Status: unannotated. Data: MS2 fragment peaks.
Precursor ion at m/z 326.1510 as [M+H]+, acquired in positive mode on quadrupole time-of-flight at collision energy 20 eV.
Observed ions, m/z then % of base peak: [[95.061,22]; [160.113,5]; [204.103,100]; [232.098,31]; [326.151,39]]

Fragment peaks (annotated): 232.098 C13H14NO3+; 204.103 C12H14NO2+; 160.113 C11H14N+; 95.061 C5H7N2+
Proposed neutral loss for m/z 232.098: C5H6N2
Molecular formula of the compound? C18H19N3O3
Sum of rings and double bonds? 11
Structure, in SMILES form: c1ccccc1CC(C(=O)Nc1ccncc1)N1CCCOC1=O
